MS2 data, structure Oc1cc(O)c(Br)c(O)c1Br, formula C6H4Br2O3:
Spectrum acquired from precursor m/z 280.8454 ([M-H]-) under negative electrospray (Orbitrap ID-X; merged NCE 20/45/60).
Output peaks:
78.9182 100 Br-
280.8442 76 C6H3Br2O3-
120.9924 11 C6HO3-
200.9183 9 C6H2BrO3-
92.9975 9 C5HO2-
49.0078 8
172.9235 7 C5H2BrO2-
65.0027 2
